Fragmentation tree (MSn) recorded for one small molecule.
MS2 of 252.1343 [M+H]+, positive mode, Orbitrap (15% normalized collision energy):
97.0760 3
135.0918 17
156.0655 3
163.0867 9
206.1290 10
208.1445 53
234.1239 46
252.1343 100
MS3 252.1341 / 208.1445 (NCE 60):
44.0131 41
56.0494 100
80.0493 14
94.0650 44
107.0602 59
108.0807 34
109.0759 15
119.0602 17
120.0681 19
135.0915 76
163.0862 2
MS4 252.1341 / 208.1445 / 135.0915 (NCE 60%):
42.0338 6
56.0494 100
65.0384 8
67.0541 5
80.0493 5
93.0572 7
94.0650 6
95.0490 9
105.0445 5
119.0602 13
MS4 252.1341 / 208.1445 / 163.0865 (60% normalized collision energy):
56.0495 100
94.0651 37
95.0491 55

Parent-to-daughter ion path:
C12H18N3O3+, minus CO2 gives C11H18N3O+, minus C3H7NO gives C8H11N2+
C12H18N3O3+, minus CO2 gives C11H18N3O+, minus C2H7N gives C9H11N2O+
Formula	C12H17N3O3
Smiles	CCN1C(=O)CC(C(=O)O)C1c1cnn(C)c1C
